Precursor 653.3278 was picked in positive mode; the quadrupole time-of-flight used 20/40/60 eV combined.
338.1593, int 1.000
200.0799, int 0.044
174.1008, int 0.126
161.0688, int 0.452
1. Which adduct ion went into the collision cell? [2M+Na]+
2. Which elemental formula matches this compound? C16H21N5O2
3. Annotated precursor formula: C32H42N10NaO4+
4. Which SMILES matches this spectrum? COc1ccc(C)nc1NC(=O)NCc1cc(C2CC2)n(C)n1
